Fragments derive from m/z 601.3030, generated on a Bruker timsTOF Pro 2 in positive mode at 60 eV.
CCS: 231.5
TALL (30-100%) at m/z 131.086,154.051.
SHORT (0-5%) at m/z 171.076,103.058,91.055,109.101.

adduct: [2M+H]+
neutral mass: 300.1474
formula: C17H20N2O3
rdbe: 9
groups: amide; imide; benzene ring
name: 3-(2,5-dioxopyrrolidin-1-yl)-N-(1-phenylcyclobutyl)propanamide
smiles: O=C(CCN1C(=O)CCC1=O)NC1(c2ccccc2)CCC1
